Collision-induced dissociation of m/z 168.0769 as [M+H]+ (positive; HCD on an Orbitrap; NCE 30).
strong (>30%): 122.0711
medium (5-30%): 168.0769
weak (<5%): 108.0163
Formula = C7H9N3O2
Precursor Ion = C7H10N3O2+
Fragments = 122.0711 C6H8N3+
Rdbe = 5
Smiles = O=C(O)C1CCCn2ncnc21
